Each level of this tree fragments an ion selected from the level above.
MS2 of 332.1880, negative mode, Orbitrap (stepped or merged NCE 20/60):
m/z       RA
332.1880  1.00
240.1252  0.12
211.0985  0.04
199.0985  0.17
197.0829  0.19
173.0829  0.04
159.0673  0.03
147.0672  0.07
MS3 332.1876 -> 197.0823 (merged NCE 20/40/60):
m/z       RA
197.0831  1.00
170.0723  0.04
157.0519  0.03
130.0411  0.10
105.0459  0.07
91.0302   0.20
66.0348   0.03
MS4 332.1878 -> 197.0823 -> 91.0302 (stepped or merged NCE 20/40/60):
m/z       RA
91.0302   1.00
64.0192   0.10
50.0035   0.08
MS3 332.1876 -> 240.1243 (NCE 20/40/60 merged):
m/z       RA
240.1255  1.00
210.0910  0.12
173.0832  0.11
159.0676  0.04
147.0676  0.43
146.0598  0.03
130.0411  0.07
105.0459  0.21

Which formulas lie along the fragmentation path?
C20H22N5- -(C9H13N)-> C11H9N4-
C20H22N5- -(C7H8)-> C13H14N5-
adduct: [M-H]-
formula: C20H23N5
smiles: Cc1cc2ncnc(N3CC4CN(Cc5ccccc5)CC4C3)c2[nH]1
